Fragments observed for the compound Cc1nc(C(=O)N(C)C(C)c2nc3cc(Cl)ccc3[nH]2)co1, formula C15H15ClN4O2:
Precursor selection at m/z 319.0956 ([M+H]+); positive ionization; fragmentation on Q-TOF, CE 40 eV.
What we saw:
179.038, 100%; 144.069, 8%; 143.061, 3%; 126.011, 8%; 110.024, 5%
CCS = 177.2
